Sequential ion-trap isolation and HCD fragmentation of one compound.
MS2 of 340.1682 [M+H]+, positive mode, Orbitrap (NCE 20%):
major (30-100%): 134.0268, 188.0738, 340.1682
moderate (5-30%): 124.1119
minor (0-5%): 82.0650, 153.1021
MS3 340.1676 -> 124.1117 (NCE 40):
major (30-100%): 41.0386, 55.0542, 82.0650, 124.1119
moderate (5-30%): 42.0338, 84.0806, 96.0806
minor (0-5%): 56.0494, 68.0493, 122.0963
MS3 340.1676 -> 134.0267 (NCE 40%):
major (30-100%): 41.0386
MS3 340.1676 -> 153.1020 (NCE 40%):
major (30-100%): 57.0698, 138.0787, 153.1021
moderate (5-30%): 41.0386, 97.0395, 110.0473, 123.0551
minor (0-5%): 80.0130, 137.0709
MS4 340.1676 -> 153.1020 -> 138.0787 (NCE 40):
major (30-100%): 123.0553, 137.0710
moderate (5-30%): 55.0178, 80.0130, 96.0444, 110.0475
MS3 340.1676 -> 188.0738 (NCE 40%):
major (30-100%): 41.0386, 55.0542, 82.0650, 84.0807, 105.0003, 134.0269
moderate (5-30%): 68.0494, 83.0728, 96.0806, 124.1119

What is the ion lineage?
C16H26N3O3S+ -(C12H18N2O)-> C4H8NO2S+
C16H26N3O3S+ -(C8H13NO2S)-> C8H13N2O+ -(CH3)-> C7H10N2O+
C16H26N3O3S+ -(C8H12N2O)-> C8H14NO2S+
formula	C16H25N3O3S
smiles	CC(C)(C)c1ccc(OCC2CCN(S(=O)(=O)C3CC3)C2)nn1
name	3-tert-butyl-6-{[1-(cyclopropanesulfonyl)pyrrolidin-3-yl]methoxy}pyridazine
